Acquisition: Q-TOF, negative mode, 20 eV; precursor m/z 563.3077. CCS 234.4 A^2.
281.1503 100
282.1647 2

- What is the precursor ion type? [2M-H]-
- Which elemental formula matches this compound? C14H22N2O4
- What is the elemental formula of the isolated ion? C28H43N4O8-
